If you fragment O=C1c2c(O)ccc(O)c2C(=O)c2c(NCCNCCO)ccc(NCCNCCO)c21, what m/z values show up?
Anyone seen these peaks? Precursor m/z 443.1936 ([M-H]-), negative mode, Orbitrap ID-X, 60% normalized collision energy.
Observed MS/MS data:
s (over 30%): 277.061 [C16H9N2O3-]; 295.071 [C16H11N2O4-] | m (5 to 30%): 254.044; 264.052
